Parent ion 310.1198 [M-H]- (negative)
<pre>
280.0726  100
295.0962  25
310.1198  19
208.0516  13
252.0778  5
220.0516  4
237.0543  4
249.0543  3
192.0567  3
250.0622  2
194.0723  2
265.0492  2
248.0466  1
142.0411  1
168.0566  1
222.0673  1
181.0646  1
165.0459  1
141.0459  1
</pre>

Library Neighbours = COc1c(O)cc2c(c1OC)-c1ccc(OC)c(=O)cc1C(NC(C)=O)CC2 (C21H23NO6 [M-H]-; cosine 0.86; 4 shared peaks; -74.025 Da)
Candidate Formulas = C17H17N3O3 (+0.3 ppm), C9H19ClFN7O2 (-0.7 ppm), C14H21ClF3NO (+2.2 ppm), C12H26ClN3S2 (+4.5 ppm), C14H24ClF2NS (-4.9 ppm); 18 CHNOPSFCl formulas within 5 ppm
Formula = C17H17N3O3
Fragments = 295.0962 C16H13N3O3-; 280.0726 C15H10N3O3-; 252.0778 C14H10N3O2-
Neutral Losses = CH3 (a methyl radical) to 295.0962
Smiles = COc1cc(Nc2ncnc3ccccc23)cc(OC)c1OC
Instrument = Orbitrap ID-X, MSn scans merged into one pseudo-MS2
Collision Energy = merged NCE 20/30/40/60
